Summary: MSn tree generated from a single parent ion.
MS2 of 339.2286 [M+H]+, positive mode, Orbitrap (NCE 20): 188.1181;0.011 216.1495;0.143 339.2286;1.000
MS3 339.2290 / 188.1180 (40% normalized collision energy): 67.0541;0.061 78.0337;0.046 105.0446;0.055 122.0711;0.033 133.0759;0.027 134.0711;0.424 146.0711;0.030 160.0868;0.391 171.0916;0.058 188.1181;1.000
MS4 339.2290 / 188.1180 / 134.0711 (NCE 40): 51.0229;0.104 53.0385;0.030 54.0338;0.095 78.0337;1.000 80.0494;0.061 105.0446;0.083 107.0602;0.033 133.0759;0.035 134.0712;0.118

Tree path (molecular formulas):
C19H27N6+, minus C8H13N3 gives C11H14N3+, minus C4H6 gives C7H8N3+
Formula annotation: C19H26N6
Translate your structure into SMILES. Cc1cnc(N(C)C2CCCN(c3cc(C4CCC4)ncn3)C2)nc1
